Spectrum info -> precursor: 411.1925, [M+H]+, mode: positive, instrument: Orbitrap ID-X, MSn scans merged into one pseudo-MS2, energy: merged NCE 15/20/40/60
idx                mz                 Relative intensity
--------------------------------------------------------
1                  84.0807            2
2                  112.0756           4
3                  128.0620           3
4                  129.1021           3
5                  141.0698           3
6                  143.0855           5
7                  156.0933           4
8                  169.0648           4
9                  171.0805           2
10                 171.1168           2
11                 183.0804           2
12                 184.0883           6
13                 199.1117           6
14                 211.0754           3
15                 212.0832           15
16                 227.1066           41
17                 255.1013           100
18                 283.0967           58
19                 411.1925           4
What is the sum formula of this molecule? C23H26N2O5
Inferred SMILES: C1CC(C(N)=O)CCN1C(=O)Cc1c(C)c2cc3c(C)c(C)oc3c(C)c2oc1=O
